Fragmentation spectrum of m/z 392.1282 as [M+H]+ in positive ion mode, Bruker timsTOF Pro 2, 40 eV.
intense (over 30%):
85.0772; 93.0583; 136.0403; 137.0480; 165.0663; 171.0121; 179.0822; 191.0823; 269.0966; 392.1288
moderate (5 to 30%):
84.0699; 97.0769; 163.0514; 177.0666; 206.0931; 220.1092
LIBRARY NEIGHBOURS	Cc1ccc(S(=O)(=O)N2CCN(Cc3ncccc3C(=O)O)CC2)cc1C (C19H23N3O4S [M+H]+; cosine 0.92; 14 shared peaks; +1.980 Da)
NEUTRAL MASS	391.1202
FORMULA	C18H21N3O5S
SMILES	c1(S(=O)(=O)N2CCN(Cc3ncccc3C(=O)O)CC2)ccc(OC)cc1
